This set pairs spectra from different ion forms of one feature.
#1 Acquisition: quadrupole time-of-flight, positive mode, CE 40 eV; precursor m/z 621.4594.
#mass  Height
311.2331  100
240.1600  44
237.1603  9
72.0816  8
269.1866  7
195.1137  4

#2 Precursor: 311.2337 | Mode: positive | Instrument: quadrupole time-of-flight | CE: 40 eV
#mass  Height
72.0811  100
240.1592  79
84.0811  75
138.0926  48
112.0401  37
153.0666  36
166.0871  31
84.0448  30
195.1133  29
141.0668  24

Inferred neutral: 310.2261 from 621.4594 as [2M+H]+, 310.2264 from 311.2337 as [M+H]+
- Which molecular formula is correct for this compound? C17H30N2O3
- Which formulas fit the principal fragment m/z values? from the [2M+H]+ precursor, 311.2331 C17H31N2O3+, 269.1866 C14H25N2O3+, 240.1600 C13H22NO3+, 237.1603 C13H21N2O2+, 72.0816 C4H10N+
- SMILES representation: CC(C)COC1CCN(C(=O)C2CC(=O)N(C(C)C)C2)CC1
